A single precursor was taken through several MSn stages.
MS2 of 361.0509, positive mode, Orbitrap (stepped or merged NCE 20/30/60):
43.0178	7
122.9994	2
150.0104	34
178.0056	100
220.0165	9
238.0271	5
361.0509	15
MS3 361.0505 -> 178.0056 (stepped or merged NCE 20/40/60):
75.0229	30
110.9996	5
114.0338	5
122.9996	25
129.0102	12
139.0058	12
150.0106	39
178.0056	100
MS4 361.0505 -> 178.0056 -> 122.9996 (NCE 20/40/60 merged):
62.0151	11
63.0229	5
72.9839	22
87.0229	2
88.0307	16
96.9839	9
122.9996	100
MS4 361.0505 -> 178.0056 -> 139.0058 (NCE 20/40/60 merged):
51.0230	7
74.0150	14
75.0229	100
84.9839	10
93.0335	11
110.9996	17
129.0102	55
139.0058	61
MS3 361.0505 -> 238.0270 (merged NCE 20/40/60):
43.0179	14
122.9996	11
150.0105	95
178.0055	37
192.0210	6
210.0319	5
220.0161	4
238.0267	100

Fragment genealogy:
C18H15Cl2N2O2+ -(C9H10ClNO)-> C9H5ClNO+ -(C2HNO)-> C7H4Cl+
C18H15Cl2N2O2+ -(C9H10ClNO)-> C9H5ClNO+ -(ClH4)-> C9HNO+
Q: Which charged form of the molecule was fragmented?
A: [M+H]+
Q: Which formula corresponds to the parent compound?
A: C18H14Cl2N2O2
Q: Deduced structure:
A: Cc1onc(-c2ccccc2Cl)c1C(=O)N(C)c1ccc(Cl)cc1
Q: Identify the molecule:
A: TGR5 Receptor Agonist
